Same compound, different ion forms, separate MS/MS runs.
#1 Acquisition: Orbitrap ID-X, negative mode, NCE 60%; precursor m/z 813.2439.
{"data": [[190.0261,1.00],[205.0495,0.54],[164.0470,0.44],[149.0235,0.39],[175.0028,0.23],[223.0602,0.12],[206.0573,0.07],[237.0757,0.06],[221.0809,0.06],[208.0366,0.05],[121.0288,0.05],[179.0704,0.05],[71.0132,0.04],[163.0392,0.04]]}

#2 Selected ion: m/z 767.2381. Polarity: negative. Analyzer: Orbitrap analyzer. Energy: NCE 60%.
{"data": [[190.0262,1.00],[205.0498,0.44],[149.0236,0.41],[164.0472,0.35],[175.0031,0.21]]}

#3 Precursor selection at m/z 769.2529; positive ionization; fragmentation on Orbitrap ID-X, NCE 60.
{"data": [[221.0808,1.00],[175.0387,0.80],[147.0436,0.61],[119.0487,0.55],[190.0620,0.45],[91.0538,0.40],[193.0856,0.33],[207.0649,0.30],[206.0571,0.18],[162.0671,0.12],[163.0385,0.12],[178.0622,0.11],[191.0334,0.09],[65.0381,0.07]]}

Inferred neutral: 768.2457 from 813.2439 as [M+HCOO]-; 768.2454 from 767.2381 as [M-H]-; 768.2456 from 769.2529 as [M+H]+
Q: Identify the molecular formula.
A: C35H44O19
Q: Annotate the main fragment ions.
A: from the [M+H]+ precursor, 221.0808 C12H13O4+; 190.0620 C11H10O3+; 175.0387 C10H7O3+; 147.0436 C9H7O2+; 119.0487 C8H7O+
Q: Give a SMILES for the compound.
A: COc1cc(C=CC(=O)OCC2OC(OC3(CO)OC(CO)C(O)C3OC(=O)C=Cc3cc(OC)c(OC)c(OC)c3)C(O)C(O)C2O)cc(OC)c1O
Q: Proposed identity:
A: Tenuifoliside C
